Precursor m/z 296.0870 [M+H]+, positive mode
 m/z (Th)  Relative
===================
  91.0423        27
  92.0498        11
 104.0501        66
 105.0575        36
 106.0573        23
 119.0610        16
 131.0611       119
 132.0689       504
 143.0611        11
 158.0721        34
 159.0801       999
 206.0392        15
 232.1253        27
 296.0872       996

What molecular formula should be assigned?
C13H14FN3O2S
What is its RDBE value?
8
Elucidated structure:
O=S(=O)(CC1(F)CC1)Nc1cccc(-n2ccnc2)c1
Structure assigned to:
1-(1-fluorocyclopropyl)-N-[3-(1H-imidazol-1-yl)phenyl]methanesulfonamide
MS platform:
Bruker timsTOF Pro 2
CE:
20/40/60 eV combined
CCS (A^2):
168.8
